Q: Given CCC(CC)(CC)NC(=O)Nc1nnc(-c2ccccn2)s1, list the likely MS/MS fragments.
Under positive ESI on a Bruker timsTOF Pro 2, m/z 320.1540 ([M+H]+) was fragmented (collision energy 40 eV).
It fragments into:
75.0013, 2%
78.0337, 3% C5H4N+
105.0450, 20%
124.0218, 3%
137.0174, 10%
179.0389, 100% C7H7N4S+
